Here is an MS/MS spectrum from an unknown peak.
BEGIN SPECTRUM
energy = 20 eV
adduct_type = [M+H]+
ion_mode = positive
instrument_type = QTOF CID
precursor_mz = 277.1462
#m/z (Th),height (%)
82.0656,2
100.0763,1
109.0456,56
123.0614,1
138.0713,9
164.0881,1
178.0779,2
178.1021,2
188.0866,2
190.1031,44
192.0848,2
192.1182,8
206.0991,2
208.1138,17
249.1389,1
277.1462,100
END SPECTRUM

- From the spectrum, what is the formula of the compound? C14H17FN4O
- Identify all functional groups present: alcohol, tertiary amine, benzene ring, pyrrolidine, aryl fluoride
- Any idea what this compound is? 1-[(3-fluorophenyl)methyl]-3-[(1H-1,2,3-triazol-1-yl)methyl]pyrrolidin-3-ol
- Structure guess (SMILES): c1(F)cccc(CN2CCC(O)(Cn3ccnn3)C2)c1
